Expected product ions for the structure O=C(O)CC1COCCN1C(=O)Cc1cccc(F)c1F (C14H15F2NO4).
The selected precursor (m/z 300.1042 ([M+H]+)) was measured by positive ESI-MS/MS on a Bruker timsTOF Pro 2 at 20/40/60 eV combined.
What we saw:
mz;Int.
127.0363;100
240.0841;89
86.0606;74
146.0819;37
282.0942;28
300.1046;9
198.0732;7
101.0202;6
107.0298;3
